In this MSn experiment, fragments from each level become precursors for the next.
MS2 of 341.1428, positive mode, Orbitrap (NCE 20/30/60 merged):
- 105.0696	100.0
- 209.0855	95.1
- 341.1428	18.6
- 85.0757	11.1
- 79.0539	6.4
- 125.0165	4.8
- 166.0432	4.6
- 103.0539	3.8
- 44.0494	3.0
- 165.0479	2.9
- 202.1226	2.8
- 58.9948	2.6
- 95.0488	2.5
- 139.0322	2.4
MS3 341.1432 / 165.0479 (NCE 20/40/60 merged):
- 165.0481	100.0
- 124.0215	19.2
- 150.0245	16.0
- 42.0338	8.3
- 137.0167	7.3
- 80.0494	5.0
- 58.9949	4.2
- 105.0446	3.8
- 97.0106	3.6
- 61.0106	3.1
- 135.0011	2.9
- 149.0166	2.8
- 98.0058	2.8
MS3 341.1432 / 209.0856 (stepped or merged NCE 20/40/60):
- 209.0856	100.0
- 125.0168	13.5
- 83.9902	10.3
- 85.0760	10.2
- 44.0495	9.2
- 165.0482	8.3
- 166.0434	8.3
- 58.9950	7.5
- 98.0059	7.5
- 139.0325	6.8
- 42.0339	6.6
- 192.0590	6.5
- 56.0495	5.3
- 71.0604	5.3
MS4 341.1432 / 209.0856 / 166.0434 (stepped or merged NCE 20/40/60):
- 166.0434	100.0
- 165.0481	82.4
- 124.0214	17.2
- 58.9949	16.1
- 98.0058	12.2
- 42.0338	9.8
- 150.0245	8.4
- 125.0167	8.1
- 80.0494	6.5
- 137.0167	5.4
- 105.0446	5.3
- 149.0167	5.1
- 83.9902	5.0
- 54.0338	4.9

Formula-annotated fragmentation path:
C18H21N4OS+, minus C10H12N2O gives C8H9N2S+
C18H21N4OS+, minus C9H8O gives C9H13N4S+, minus C2H5N gives C7H8N3S+
{"adduct": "[M+H]+", "formula": "C18H20N4OS", "smiles": "Cc1ccc(CC(=O)N2CCN(c3snc(C)c3C#N)CC2)cc1", "name": "3-methyl-5-{4-[2-(4-methylphenyl)acetyl]piperazin-1-yl}-1,2-thiazole-4-carbonitrile"}
